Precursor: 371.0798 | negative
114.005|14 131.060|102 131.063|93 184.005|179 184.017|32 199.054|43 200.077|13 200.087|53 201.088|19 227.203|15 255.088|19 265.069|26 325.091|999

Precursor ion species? [M-H]-. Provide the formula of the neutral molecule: C15H15F3N4O2S. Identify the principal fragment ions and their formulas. 325.091 C14H12F3N4O2-; 184.005 C5H5F3NOS-; 131.060 C8H7N2-. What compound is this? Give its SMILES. Cc1ccn2cc(C(=O)N3CSCC3C(=O)NCC(F)(F)F)nc2c1. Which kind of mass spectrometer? Bruker timsTOF Pro 2. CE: stepped 20/40/60 eV. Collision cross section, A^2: 182.8.
